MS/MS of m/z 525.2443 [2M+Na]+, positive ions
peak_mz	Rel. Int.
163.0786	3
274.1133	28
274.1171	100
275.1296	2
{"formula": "C12H17N3O3", "precursor_ion": "C24H34N6NaO6+", "fragments": "274.1171 C12H17N3NaO3+", "groups": "amide, urea, piperazine, furan", "smiles": "CN(C)C(=O)N1CCN(C(=O)c2ccco2)CC1", "instrument": "Bruker timsTOF Pro 2", "collision_energy": "20 eV", "ccs": "217.3"}
